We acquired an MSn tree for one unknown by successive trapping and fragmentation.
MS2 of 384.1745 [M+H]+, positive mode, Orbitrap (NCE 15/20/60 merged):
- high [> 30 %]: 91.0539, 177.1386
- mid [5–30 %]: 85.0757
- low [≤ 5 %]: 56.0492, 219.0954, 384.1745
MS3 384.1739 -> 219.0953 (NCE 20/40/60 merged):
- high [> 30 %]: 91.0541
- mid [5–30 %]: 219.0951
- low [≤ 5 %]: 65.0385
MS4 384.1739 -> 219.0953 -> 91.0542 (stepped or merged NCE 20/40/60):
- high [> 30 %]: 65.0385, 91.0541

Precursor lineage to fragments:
C21H26N3O2S+ -(C9H11NO2)-> C12H15N2S+ -(C5H8N2S)-> C7H7+
{"formula": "C21H25N3O2S", "smiles": "CCOC(=O)c1ccc(NC(=S)N2CCN(Cc3ccccc3)CC2)cc1"}
